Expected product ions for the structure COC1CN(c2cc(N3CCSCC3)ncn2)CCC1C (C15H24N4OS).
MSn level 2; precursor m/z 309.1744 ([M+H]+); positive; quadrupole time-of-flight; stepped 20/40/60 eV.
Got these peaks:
Mass	Relative [%]
175.098	4
189.114	4
209.086	15
235.101	7
235.156	4
249.117	26
277.149	22
309.175	100
